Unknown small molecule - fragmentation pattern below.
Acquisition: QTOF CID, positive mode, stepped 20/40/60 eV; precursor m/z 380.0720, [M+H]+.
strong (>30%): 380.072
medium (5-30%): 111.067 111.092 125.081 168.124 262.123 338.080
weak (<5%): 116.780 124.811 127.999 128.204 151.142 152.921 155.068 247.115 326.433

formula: C15H18BrN5O2
smiles: Cn1cnnc1N1CCN(C(C(=O)O)c2ccccc2Br)CC1
